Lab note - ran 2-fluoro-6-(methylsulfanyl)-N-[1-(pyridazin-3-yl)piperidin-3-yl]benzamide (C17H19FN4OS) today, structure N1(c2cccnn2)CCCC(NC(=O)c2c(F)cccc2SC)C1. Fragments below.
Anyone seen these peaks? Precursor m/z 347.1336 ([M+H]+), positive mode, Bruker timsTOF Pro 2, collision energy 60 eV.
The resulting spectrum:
80.050:4 81.046:12 93.046:4 94.053:6 96.057:7 97.046:6 107.061:11 108.057:48 109.046:7 110.017:8 120.056:33 121.011:9 125.994:16 133.065:6 134.072:49 139.002:6 141.017:28 153.989:61 162.104:36 169.013:100
CCS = 175.9
